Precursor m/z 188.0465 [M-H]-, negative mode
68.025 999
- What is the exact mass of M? 189.0538
- Elemental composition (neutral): C9H7N3O2
- Note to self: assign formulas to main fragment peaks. 68.025 C2H2N3-
- Neutral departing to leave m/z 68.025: C7H4O2
- Propose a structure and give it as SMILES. O=C(O)c1cccc(-n2cncn2)c1
- Instrument: Orbitrap ID-X
- Which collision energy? 60% (normalized)
